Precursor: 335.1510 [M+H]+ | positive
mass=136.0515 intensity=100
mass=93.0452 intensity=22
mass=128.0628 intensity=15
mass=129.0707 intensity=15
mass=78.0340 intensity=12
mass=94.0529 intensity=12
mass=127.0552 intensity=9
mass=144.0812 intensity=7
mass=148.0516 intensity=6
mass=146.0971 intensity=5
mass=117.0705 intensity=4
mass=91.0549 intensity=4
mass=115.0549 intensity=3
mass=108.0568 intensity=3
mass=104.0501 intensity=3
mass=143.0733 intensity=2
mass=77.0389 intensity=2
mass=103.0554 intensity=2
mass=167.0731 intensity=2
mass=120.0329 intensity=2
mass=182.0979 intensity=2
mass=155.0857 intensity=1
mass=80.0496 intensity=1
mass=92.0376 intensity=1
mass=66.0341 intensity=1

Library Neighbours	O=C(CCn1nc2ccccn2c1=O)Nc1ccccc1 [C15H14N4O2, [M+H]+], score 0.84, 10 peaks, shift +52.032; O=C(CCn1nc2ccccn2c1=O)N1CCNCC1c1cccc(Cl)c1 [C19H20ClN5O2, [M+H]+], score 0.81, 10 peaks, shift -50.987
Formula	C19H18N4O2
Smiles	O=C(CCn1nc2ccccn2c1=O)N1CC=C(c2ccccc2)C1
Instrument	Bruker timsTOF Pro 2
Collision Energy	60 eV
Ccs	183.1
